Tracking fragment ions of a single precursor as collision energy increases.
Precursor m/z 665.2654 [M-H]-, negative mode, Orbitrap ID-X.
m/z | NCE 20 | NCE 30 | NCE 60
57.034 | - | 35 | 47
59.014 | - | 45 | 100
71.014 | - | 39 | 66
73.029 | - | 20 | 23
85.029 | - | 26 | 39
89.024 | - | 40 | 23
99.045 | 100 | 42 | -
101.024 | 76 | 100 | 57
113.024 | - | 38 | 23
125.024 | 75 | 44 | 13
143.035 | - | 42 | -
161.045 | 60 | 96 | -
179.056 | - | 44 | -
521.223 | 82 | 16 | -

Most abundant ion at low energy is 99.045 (C5H7O2-); at high energy it is 59.014 (C2H3O2-).
- Which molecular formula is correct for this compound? C29H46O17
- Give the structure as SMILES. C=CC(C)(CCC=C(C)C(=O)OC)OC1OC(COC(=O)CC(C)(O)CC(=O)O)C(OC2OC(CO)C(O)C(O)C2O)C(O)C1O
